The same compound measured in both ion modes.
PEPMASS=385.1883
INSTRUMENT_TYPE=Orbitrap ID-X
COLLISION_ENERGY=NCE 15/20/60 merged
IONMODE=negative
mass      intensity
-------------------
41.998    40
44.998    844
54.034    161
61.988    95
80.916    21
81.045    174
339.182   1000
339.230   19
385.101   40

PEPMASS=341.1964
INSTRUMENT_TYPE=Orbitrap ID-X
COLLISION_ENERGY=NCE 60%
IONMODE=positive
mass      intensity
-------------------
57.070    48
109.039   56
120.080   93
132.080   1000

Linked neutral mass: 340.1901 from 385.1883 as [M+HCOO]-, 340.1891 from 341.1964 as [M+H]+
Q: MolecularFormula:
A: C19H24N4O2
Q: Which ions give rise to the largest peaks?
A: from the [M+HCOO]- precursor, 339.182 C19H23N4O2-, 54.034 C3H4N-, 41.998 CNO-
Q: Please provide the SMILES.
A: c1cc(CNC(=O)c2ccnn2C)cc2c1N(C(=O)CC(C)C)CC2
Q: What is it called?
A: 1-METHYL-N-{[1-(3-METHYLBUTANOYL)-2,3-DIHYDRO-1H-INDOL-5-YL]METHYL}-1H-PYRAZOLE-5-CARBOXAMIDE
